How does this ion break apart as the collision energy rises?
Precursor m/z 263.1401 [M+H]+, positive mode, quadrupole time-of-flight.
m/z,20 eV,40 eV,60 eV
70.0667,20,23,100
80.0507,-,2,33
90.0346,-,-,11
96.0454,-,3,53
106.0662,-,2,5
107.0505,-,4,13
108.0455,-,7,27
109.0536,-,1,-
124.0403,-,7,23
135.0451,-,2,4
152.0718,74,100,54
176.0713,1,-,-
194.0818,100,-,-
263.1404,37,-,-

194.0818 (C10H12NO3+) rules the low-energy spectrum, and 70.0667 (C4H8N+) rules the high-energy one.
Fragments: 194.0818 C10H12NO3+, 152.0718 C8H10NO2+, 124.0403 C6H6NO2+, 108.0455 C6H6NO+, 107.0505 C7H7O+, 96.0454 C5H6NO+, 90.0346 C6H4N+, 80.0507 C5H6N+
Formula: C14H18N2O3
Smiles: c12c(NC(=O)CC3CCCN3)cccc1OCCO2
